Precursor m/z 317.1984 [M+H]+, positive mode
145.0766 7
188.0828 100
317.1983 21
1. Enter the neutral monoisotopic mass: 316.1899
2. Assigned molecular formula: C17H24N4O2
3. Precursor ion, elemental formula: C17H25N4O2+
4. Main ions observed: 188.0828 C10H10N3O+; 145.0766 C9H9N2+
5. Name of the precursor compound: 2,2,6-trimethyl-N-({6-methylimidazo[1,2-a]pyridin-2-yl}methyl)morpholine-4-carboxamide
6. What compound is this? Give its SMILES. Cc1ccc2nc(CNC(=O)N3CC(C)OC(C)(C)C3)cn2c1
7. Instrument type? Bruker timsTOF Pro 2
8. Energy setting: 20 eV
9. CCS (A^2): 180.7
